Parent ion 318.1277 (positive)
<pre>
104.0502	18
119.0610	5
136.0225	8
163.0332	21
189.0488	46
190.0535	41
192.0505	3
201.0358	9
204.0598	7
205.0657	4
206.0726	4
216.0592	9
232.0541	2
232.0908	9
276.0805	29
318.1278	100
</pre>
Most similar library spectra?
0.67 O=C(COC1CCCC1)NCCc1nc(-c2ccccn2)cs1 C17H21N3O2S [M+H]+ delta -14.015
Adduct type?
[M+H]+
Composition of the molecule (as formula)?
C16H19N3O2S
Determine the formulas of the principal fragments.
276.0805 C13H14N3O2S+, 232.0908 C12H14N3S+, 216.0592 C11H10N3S+, 189.0488 C10H9N2S+, 163.0332 C8H7N2S+
Output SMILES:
C=CCOC(C)C(=O)NC(C)c1nc(-c2ccncc2)cs1
Instrument:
Bruker timsTOF Pro 2
Energy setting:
20/40/60 eV combined
Collision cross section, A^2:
184.8
